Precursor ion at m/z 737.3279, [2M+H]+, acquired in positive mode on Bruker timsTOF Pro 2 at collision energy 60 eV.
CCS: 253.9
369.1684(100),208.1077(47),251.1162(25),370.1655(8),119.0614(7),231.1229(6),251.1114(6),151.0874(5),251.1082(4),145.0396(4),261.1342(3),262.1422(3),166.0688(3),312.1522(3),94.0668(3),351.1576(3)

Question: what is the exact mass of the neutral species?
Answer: 368.1597
Question: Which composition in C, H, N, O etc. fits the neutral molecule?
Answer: C18H20N6O3
Question: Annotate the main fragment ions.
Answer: 208.1077 C10H14N3O2+, 145.0396 C8H5N2O+, 119.0614 C7H7N2+
Question: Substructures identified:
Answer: amide, pyridine, pyrrolidine, imidazole, pyrimidine
Question: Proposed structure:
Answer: Cn1c(N2CCC(NC(=O)c3ncc4ccccn34)C2)cc(=O)n(C)c1=O
